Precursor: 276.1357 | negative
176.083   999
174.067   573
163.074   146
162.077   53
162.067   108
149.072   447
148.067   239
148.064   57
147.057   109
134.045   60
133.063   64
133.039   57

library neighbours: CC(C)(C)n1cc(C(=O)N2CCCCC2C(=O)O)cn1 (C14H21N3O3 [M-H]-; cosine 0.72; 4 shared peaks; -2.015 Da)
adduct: [M-H]-
neutral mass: 277.1426
formula: C14H19N3O3
smiles: COc1c(C)nc(C2CC2)nc1N1CCC(C(=O)O)C1
instrument: Bruker timsTOF Pro 2
collision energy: 60 eV
ccs: 174.0
